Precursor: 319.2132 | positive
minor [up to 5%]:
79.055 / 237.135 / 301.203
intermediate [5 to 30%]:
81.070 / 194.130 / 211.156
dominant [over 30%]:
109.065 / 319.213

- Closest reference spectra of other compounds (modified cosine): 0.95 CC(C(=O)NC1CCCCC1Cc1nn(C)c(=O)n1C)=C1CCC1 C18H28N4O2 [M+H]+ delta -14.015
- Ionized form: [M+H]+
- What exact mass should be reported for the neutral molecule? 318.2056
- Which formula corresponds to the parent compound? C17H26N4O2
- Any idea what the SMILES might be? CC(C(=O)NC1CCCCC1Cc1n[nH]c(=O)n1C)=C1CCC1
- MS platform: Bruker timsTOF Pro 2
- Collision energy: 20 eV
- Collision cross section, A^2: 182.4
